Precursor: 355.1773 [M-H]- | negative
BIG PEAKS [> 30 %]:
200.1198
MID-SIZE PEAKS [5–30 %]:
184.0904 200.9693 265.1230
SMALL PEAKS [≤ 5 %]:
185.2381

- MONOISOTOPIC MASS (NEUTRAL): 356.1848
- Which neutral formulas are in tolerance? C17H26F2N4S (-0.1 ppm), C19H24N4O3 (-0.7 ppm), C11H28N6O5S (+1.1 ppm), C19H27ClF2N2 (+4.2 ppm), C17H23F3N4O (+6.1 ppm); 51 CHNOPSFCl formulas within 10 ppm
- what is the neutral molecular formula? C19H24N4O3
- Key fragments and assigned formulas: 200.1198 C12H14N3-
- Identify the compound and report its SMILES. Cc1nc(C(=O)N2CCCCC2C(=O)O)nn1-c1ccccc1C(C)C
- MS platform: Bruker timsTOF Pro 2
- CE: 40 eV
- Collision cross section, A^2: 196.2
